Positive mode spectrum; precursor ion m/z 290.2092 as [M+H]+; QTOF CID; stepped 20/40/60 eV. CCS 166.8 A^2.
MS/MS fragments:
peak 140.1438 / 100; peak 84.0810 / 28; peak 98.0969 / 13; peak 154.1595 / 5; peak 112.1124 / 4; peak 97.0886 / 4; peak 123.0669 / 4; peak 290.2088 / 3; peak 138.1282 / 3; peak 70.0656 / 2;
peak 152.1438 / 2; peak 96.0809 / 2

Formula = C14H23N7
Smiles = CCCCN1CCCCC1CNc1ccc2nnnn2n1
Name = N-[(1-butylpiperidin-2-yl)methyl]-[1,2,3,4]tetrazolo[1,5-b]pyridazin-6-amine
